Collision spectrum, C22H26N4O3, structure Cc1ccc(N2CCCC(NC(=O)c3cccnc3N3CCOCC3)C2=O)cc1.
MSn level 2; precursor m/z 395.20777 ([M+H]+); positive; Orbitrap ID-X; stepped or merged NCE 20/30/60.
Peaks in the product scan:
106.02853 / 3 C6H4NO+
110.05976 / 9 C6H8NO+
118.06496 / 2 C8H8N+
119.06007 / 2 C7H7N2+
133.07582 / 19 C8H9N2+
145.07582 / 25 C9H9N2+
147.05520 / 3 C8H7N2O+
161.07083 / 72 C9H9N2O+
163.08641 / 3 C9H11N2O+
165.10235 / 4 C9H13N2O+
191.08140 / 100 C10H11N2O2+
395.20828 / 11 C22H27N4O3+
